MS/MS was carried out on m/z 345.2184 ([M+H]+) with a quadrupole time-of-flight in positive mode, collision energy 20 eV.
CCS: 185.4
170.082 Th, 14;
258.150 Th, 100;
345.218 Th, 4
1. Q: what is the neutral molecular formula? C20H28N2O3
2. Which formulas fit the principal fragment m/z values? 258.150 C16H20NO2+; 170.082 C8H12NO3+
3. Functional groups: amide; benzene ring; morpholine
4. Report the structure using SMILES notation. C1CN(C(=O)CCC(=O)N2CCOCC2)CCCC1c1ccccc1
